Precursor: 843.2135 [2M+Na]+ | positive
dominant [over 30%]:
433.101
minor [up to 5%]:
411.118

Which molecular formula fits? C17H14F4N6O2
Which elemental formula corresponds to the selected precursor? C34H28F8N12NaO4+
Key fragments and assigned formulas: 433.101 C17H14F4N6NaO2+
Instrument: Bruker timsTOF Pro 2
Energy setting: 40 eV
CCS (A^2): 273.2
